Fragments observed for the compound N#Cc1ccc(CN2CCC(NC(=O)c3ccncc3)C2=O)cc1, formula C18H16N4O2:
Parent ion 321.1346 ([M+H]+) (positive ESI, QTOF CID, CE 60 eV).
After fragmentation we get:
79.042/733 = C5H5N+ | 94.066/723 | 104.050/77 = C7H6N+ | 105.045/841 = C6H5N2+ | 116.050/426 = C8H6N+ | 121.076/1000 = C7H9N2+ | 149.071/84 = C8H9N2O+ | 158.072/304 = C9H8N3+
CCS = 184.0
